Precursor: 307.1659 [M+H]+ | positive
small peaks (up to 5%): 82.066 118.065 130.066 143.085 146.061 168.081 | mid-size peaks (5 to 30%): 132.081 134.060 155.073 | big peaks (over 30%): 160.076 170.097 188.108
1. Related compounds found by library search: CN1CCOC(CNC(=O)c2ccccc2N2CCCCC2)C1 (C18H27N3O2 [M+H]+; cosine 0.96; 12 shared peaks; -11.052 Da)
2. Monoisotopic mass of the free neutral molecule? 306.1580
3. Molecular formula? C16H22N2O4
4. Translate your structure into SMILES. CC(O)(CNC(=O)c1ccccc1N1CCCCC1)C(=O)O
5. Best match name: 2-hydroxy-2-methyl-3-{[2-(piperidin-1-yl)phenyl]formamido}propanoic acid
6. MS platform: Bruker timsTOF Pro 2
7. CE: 40 eV
8. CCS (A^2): 172.0
